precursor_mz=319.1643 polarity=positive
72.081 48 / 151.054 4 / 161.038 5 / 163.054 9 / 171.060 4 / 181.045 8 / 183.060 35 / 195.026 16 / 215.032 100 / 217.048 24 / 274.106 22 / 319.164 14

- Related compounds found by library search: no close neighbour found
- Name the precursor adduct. [M+H]+
- Molecular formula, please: C18H23FN2S
- Which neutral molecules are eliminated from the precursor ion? C2H7N (dimethylamine or ethylamine) to 274.106
- SMILES: CN(C)CCN(C)Cc1ccccc1Sc1ccccc1F
- Name: N~1~-{2-[(2-fluorophenyl)sulfanyl]benzyl}-N~1~,N~2~,N~2~-trimethyl-1,2-ethanediamine
- Which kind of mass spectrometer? Orbitrap ID-X, MSn scans merged into one pseudo-MS2
- Collision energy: merged NCE 20/30/40/60
